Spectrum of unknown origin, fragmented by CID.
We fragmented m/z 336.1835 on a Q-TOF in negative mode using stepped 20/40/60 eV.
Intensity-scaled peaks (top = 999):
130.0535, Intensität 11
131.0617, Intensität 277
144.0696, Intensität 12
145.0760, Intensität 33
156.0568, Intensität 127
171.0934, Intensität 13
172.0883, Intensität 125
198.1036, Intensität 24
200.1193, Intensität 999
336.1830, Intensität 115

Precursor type [M-H]-; M(neutral) = 336.1835 + 1.0073 = 337.1908 Da.
Considering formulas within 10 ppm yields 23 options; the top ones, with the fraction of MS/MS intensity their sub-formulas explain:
C19H23N5O +1.5 ppm, 100%
C16H24FN5O2 -1.9 ppm, 100%
C17H28N3O2P -3.4 ppm, 100%
C16H27N5OS -8.5 ppm, 100%
C16H33ClNO2P -8.8 ppm, 98%
Rather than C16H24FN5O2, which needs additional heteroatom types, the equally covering C19H23N5O is selected (+1.5 ppm, RDBE 11).
Key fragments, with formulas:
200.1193 C12H14N3-, loss of C7H8N2O
172.0883 C10H10N3-, loss of C9H12N2O
156.0568 C9H6N3-, loss of C10H16N2O
145.0760 C9H9N2-, loss of C10H13N3O
131.0617 C8H7N2-, loss of C11H15N3O
Fragmentation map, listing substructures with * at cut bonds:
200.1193 *N1CCCC1c1nc2cc(C)ccc2[nH]1
145.0760 *C(*)c1nc2cc(C)ccc2[nH]1
131.0617 *c1nc2cc(C)ccc2[nH]1
The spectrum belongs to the C19H23N5O compound Cc1ccc2[nH]c(C3CCCN3C(=O)Cc3c(C)n[nH]c3C)nc2c1.
